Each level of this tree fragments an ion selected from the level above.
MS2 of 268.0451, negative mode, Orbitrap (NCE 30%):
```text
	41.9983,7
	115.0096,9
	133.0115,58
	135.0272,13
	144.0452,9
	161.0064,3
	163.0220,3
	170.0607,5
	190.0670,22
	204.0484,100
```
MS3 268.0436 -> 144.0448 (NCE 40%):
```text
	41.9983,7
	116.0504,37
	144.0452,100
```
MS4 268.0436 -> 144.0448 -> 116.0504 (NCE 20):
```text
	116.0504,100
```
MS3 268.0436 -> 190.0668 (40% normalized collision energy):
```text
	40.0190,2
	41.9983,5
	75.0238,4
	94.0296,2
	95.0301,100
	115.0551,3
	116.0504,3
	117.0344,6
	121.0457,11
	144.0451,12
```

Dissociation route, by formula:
C12H11FNO3S- -(C3H5FO2S)-> C9H6NO- -(CO)-> C8H6N-
C12H11FNO3S- -(CH2O2S)-> C11H9FNO-
1. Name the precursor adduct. [M-H]-
2. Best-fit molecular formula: C12H12FNO3S
3. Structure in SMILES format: O=C(O)C1CSC(Cc2ccccc2F)C(=O)N1
